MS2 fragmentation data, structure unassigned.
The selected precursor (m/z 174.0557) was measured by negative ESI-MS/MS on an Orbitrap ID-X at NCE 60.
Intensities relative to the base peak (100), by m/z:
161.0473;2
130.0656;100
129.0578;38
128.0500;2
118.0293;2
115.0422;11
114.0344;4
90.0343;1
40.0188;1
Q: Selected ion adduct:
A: [M-H]-
Q: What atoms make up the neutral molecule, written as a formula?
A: C10H9NO2
Q: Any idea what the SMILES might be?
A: Cc1ccc2[nH]c(C(=O)O)cc2c1
Q: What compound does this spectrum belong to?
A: 5-Methyl-1H-indole-2-carboxylic acid
